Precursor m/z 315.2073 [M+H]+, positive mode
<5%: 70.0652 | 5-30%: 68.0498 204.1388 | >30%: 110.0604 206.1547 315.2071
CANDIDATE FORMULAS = C11H28ClFN6O (+1.0 ppm), C19H26N2O2 (+1.9 ppm), C16H30ClF3 (+3.9 ppm), C14H26F4N2O (+6.0 ppm); 18 CHNOPSFCl formulas within 10 ppm
FORMULA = C19H26N2O2
DIAGNOSTIC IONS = 70.0652 = pyrrolinium (proline/pyrrolidine immonium)
GROUPS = tertiary amine, benzene ring, pyrrolidine
SMILES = Cc1noc(C)c1CN1CCC(OCCCc2ccccc2)C1
INSTRUMENT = Bruker timsTOF Pro 2
COLLISION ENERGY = 20 eV
CCS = 176.7
